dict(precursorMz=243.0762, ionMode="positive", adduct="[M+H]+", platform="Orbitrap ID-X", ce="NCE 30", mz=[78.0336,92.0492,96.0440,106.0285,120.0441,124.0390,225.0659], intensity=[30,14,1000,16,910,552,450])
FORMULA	C13H10N2O3
SMILES	O=C(O)c1ccc(NC(=O)c2ccccn2)cc1
NAME	4-(pyridine-2-amido)benzoic acid
